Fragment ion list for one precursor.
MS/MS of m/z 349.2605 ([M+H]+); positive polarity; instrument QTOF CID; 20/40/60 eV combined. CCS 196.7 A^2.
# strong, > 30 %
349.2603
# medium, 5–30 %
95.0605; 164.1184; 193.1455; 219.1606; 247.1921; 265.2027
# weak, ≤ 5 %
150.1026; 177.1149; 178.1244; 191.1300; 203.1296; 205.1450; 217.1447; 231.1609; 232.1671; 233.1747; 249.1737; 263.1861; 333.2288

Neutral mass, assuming [M+H]+: 349.2605 - 1.0073 = 348.2532 Da.
The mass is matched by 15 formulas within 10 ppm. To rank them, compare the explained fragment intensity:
C19H32N4O2 +2.0 ppm, 100%
C15H28N10 +9.7 ppm, 94%
C17H37N2O3P -2.7 ppm, 87%
Final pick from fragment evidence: C19H32N4O2, at +2.0 ppm, RDBE 6.
Annotated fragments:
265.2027 C14H25N4O+, loss of C5H8O
247.1921 C14H23N4+, loss of C5H10O2
219.1606 C12H19N4+, loss of C7H14O2
193.1455 C10H17N4+, loss of C9H16O2
164.1184 C9H14N3+, loss of C10H19NO2
Structural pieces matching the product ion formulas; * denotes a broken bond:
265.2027 *OC1CCN(c2cc(C(C)C)nc(N(C)C)n2)CC1
247.1921 *C1CCN(c2cc(C(C)C)nc(N(C)C)n2)CC1
164.1184 *c1cc(C(C)C)nc(N(C)C)n1
Verdict: CC(C)c1cc(N2CCC(OC3CCOCC3)CC2)nc(N(C)C)n1 (formula C19H32N4O2).
